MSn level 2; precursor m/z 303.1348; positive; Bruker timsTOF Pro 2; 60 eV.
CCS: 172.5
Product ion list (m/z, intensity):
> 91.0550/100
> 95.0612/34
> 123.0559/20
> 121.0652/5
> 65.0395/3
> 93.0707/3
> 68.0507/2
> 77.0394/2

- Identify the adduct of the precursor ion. [M+H]+
- What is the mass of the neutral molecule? 302.1267
- Best-matching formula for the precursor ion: C16H19N2O4+
- For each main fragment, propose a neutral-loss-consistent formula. 123.0559 C6H7N2O+; 95.0612 C5H7N2+; 91.0550 C7H7+
- Deduce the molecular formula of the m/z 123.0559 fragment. C6H7N2O+
- For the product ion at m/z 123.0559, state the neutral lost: C10H12O3
- Which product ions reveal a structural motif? 91.0550 = benzyl/tropylium
- What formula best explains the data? C16H18N2O4
- How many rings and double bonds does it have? 9
- Which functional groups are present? ester, amide, methoxy, benzene ring
- SMILES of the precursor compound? COC(=O)c1[nH]c(C)cc1NC(=O)Cc1ccccc1OC
